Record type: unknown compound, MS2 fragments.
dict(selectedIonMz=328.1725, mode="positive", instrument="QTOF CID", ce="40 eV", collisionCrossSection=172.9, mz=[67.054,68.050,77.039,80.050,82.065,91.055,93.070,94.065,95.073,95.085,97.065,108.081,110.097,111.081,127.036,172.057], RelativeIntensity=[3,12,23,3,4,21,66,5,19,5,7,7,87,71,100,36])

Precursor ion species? [M+H]+
Computed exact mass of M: 327.1646
Looking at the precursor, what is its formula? C17H24F2NO3+
MS2 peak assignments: 172.057 C8H8F2NO+, 127.036 C7H5F2+, 111.081 C7H11O+, 110.097 C7H12N+, 95.073 C6H9N+, 93.070 C7H9+, 91.055 C7H7+, 77.039 C6H5+
m/z 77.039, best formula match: C6H5+
What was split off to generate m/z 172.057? C9H16O2
Substructure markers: 91.055 = benzyl/tropylium, 77.039 = phenyl
Anyone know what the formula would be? C17H23F2NO3
What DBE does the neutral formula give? 6
Which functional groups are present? amide; alcohol; benzene ring; aryl fluoride
What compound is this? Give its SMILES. CCOC1CC(O)(CNC(=O)Cc2c(F)cccc2F)C1(C)C
Best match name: 2-(2,6-difluorophenyl)-N-[(3-ethoxy-1-hydroxy-2,2-dimethylcyclobutyl)methyl]acetamide
